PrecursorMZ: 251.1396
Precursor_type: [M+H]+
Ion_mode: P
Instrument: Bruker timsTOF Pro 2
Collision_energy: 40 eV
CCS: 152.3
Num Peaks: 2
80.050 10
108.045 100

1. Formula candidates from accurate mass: C13H18N2O3 (+2.3 ppm), C11H23O4P (-4.3 ppm), C13H21ClF2 (+9.4 ppm); 10 CHNOPSFCl formulas within 10 ppm
2. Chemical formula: C13H18N2O3
3. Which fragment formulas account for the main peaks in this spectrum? 108.045 C6H6NO+; 80.050 C5H6N+
4. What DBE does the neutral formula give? 6
5. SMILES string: CC(CN(C(=O)c1cccn1C)C1CC1)C(=O)O
